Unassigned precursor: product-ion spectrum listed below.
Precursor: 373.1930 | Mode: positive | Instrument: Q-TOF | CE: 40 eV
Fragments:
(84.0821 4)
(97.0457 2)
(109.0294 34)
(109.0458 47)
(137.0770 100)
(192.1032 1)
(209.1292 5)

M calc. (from [M+H]+): 373.1930 - 1.0073 = 372.1857 Da
Elemental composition C21H25FN2O3 (+2.2 ppm, RDBE 10), picked from 72 formulas within 10 ppm.
Fragment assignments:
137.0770 C9H10F+, loss of C12H16N2O3
109.0458 C7H6F+, loss of C14H20N2O3; fluorobenzyl
84.0821 C5H10N+, loss of C16H16FNO3; tetrahydropyridinium (piperidine type)
Substructure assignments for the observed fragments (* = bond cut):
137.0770 *C(C)(C)c1cccc(F)c1
84.0821 *C1CCN(*)CC1
We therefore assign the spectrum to Cc1occc1C(=O)NC1CCN(C(=O)C(C)(C)c2cccc(F)c2)CC1, a compound of formula C21H25FN2O3.
